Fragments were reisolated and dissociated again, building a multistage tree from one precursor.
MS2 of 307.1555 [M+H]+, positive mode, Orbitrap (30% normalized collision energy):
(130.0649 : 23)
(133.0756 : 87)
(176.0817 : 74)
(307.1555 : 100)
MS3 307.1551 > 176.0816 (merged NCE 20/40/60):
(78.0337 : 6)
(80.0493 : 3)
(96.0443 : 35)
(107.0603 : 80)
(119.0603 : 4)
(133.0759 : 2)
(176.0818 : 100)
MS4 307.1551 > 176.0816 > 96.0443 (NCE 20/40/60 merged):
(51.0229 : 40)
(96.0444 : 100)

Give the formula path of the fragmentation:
C18H19N4O+ -(C9H9N)-> C9H10N3O+ -(C4H4N2)-> C5H6NO+
1. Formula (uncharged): C18H18N4O
2. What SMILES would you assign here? O=C(Cc1c[nH]c2ccccc12)NC1CN(c2ccccn2)C1
